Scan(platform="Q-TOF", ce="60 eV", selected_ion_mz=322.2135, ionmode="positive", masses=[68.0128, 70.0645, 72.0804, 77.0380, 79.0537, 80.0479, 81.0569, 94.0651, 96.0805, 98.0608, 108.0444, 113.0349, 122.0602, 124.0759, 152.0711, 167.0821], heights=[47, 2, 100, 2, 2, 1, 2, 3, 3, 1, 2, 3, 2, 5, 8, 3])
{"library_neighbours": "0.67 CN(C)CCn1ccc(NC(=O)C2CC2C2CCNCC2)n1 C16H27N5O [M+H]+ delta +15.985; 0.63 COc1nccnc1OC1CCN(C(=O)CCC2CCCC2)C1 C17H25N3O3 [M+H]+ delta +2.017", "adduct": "[M+H]+", "formula": "C17H27N3O3", "precursor_ion": "C17H28N3O3+", "fragments": "152.0711 C8H10NO2+; 72.0804 C4H10N+; 68.0128 C3H2NO+", "groups": "amide, pyrrolidine", "smiles": "CCC(C)c1cc(C(=O)NC(C(=O)N2CCCC2)C(C)C)on1"}
